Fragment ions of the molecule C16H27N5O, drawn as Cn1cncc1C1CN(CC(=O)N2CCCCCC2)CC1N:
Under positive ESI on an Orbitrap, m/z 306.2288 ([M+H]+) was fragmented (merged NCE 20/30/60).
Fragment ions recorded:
68.049 | 60 C4H6N+
80.049 | 99 C5H6N+
83.060 | 90 C4H7N2+
94.065 | 60 C6H8N+
95.060 | 58 C5H7N2+
100.112 | 94 C6H14N+
107.060 | 57 C6H7N2+
109.076 | 521 C6H9N2+
121.076 | 399 C7H9N2+
122.084 | 398 C7H10N2+
133.076 | 66 C8H9N2+
150.102 | 721 C8H12N3+
162.103 | 193 C9H12N3+
181.134 | 111 C10H17N2O+
198.160 | 270 C10H20N3O+
306.228 | 1000 C16H28N5O+
